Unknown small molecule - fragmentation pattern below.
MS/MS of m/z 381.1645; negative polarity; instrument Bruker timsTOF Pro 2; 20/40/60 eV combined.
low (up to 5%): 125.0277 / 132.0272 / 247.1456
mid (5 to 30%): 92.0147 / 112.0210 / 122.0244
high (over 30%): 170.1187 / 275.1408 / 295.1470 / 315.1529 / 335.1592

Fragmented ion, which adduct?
[M+HCOO]-
Monoisotopic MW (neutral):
336.1661
What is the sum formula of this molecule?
C15H23F3N2O3
What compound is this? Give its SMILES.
FC(F)(F)C1CN(C(=O)C(C)(C)C2CCOCC2)CC1C(N)=O
Which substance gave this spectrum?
(3S,4S)-1-[2-methyl-2-(oxan-4-yl)propanoyl]-4-(trifluoromethyl)pyrrolidine-3-carboxamide
